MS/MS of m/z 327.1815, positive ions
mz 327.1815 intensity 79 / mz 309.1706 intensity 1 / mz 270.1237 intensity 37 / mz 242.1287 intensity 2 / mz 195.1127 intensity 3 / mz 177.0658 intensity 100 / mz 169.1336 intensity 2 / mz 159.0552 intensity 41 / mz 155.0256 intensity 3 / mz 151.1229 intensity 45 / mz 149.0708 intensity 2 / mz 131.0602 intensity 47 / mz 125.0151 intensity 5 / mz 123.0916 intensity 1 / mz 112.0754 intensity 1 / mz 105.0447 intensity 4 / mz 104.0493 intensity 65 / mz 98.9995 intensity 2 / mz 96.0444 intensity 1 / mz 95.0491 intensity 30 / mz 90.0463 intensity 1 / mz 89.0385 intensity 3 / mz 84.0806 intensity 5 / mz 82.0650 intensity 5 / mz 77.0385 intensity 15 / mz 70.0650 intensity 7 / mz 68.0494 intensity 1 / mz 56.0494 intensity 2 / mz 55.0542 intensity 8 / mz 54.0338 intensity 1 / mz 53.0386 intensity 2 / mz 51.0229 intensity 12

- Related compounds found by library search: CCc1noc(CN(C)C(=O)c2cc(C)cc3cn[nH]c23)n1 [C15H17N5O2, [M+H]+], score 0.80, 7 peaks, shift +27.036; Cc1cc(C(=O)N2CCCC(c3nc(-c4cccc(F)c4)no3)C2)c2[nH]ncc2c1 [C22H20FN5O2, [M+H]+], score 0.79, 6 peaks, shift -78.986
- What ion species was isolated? [M+H]+
- Which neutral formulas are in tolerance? C18H22N4O2 (-0.2 ppm), C10H24ClFN8O (-1.0 ppm), C15H31FO2S2 (-2.2 ppm), C13H23ClN8 (+2.5 ppm); 17 CHNOPSFCl formulas within 5 ppm
- Empirical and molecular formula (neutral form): C18H22N4O2
- Which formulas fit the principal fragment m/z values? 151.1229 C9H15N2+; 131.0602 C8H7N2+; 104.0493 C7H6N+
- Telltale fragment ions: 84.0806 = tetrahydropyridinium (piperidine type); 77.0385 = phenyl
- How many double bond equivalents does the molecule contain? 10
- In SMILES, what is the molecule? Cc1cc(C(=O)N2CCCC(C(=O)NC3CC3)C2)c2[nH]ncc2c1
- Instrument: Orbitrap ID-X, MSn scans merged into one pseudo-MS2
- Which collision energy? merged NCE 15/20/30/40/60
